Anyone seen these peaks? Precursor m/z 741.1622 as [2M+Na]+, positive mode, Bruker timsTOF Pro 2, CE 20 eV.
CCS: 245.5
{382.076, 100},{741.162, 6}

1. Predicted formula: C15H21NO5S2
2. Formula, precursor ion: C30H42N2NaO10S4+
